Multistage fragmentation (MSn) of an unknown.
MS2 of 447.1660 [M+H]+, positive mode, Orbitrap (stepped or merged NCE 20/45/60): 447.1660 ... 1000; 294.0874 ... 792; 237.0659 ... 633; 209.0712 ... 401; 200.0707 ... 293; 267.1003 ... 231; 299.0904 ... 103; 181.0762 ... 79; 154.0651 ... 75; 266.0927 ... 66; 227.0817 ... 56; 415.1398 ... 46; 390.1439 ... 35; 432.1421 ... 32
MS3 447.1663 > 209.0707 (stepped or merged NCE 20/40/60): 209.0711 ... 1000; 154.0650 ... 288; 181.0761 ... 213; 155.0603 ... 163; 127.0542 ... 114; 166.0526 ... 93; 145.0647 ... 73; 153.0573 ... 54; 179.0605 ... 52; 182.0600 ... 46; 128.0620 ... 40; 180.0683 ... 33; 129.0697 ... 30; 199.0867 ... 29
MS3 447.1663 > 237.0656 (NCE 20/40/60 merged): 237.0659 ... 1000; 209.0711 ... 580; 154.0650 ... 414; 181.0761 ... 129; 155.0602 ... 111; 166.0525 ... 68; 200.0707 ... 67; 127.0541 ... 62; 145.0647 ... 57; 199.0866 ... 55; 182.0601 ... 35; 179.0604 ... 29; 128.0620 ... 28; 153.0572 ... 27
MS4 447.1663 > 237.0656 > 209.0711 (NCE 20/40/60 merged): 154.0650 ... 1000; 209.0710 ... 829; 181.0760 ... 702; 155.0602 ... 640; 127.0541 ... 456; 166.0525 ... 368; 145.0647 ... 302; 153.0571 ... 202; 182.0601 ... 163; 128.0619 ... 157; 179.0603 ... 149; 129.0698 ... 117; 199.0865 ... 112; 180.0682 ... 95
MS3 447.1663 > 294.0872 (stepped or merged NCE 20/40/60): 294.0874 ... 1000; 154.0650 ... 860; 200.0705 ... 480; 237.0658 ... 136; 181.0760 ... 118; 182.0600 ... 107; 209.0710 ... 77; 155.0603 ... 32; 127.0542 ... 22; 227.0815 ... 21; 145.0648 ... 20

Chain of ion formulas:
C24H23N4O5+ -(C10H14N2O3)-> C14H9N2O2+ -(CO)-> C13H9N2O+
C24H23N4O5+ -(C8H11NO2)-> C16H12N3O3+
{"formula": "C24H22N4O5", "smiles": "COc1ccc(NC(=O)c2cnc3c(c2)c(=O)n(C)c(=O)n3-c2ccc(C)cc2)c(OC)c1"}
